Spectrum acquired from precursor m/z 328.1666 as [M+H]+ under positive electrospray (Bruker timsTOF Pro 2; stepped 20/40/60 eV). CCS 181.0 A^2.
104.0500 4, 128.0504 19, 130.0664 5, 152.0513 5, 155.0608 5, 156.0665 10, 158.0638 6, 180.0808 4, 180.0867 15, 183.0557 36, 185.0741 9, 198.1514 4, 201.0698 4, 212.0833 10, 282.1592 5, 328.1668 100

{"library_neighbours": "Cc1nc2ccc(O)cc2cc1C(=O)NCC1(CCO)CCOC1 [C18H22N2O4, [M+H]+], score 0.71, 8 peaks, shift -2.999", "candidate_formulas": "C18H21N3O3 (+3.2 ppm), C12H23F2N3O5 (-3.8 ppm), C11H18FN9O2 (+7.9 ppm), C15H22F5NO (-8.7 ppm), C11H26FN5OS2 (+9.3 ppm); 35 CHNOPSFCl formulas within 10 ppm", "formula": "C18H21N3O3", "fragments": "282.1592 C17H20N3O+; 212.0833 C12H10N3O+; 183.0557 C11H7N2O+; 156.0665 C7H10NO3+; 155.0608 C10H7N2+", "groups": "carboxylic acid; amide; benzene ring; pyrimidine", "smiles": "CCC(CC)(CNC(=O)c1cncnc1-c1ccccc1)C(=O)O"}
